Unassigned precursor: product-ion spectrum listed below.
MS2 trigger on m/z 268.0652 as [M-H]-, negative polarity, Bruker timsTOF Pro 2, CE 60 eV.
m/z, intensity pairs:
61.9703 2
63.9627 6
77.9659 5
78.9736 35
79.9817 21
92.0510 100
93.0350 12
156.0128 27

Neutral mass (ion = [M-H]-): 268.0652 + 1.0073 = 269.0725 Da.
Searched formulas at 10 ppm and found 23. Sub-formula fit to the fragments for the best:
C12H15NO4S +1.1 ppm, 100%
C11H13FN3O2P -1.7 ppm, 96%
C9H16FNO5S -3.1 ppm, 100%
C7H16ClN5O2S +4.3 ppm, 100%
Equal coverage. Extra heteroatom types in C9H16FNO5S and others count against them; C12H15NO4S stands (+1.1 ppm, RDBE 6).
Which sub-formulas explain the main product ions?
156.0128 C6H6NO2S-, loss of C6H8O2
93.0350 C6H5O-, loss of C6H9NO3S
92.0510 C6H6N-, loss of C6H8O4S
79.9817 H2NO2S-, loss of C12H12O2
78.9736 HNO2S-, loss of C12H13O2
Hence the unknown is O=C(O)CC1(NS(=O)(=O)c2ccccc2)CCC1, corresponding to C12H15NO4S.
